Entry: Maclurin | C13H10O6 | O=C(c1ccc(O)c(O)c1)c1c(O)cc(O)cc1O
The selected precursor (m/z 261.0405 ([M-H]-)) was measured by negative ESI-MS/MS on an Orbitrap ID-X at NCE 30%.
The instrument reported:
65.0027 3,
83.0133 3,
107.0132 12,
109.0289 28,
151.0029 100,
169.0133 4,
261.0394 29
